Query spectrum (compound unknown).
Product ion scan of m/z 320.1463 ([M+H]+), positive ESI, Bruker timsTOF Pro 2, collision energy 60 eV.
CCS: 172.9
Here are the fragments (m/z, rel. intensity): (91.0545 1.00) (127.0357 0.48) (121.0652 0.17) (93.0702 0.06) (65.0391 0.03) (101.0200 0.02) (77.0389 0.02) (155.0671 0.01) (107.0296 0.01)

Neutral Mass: 319.1384
Fragments: 121.0652 C8H9O+; 93.0702 C7H9+; 91.0545 C7H7+
Formula: C18H19F2NO2
Rdbe: 9
Groups: amide, methoxy, benzene ring, aryl fluoride
Smiles: COc1ccccc1CC(=O)NC(C)(C)c1ccc(F)c(F)c1
